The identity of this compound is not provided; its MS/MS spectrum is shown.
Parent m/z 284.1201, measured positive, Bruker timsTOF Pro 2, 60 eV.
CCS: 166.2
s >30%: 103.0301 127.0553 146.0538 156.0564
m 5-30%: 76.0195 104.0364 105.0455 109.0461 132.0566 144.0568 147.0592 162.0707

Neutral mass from [M+H]+: 284.1201 - 1.0073 = 283.1128 Da.
Elemental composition C16H14FN3O (+2.6 ppm, RDBE 11), picked from 21 formulas within 10 ppm.
Fragments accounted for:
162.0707 C10H9FN+, loss of C6H6N2O
146.0538 C10H7F+, loss of C6H8N3O
109.0461 C7H6F+, loss of C9H9N3O; fluorobenzyl
All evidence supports C16H14FN3O with the connectivity N#Cc1ccnc(N2CC(O)CC2c2ccc(F)cc2)c1.
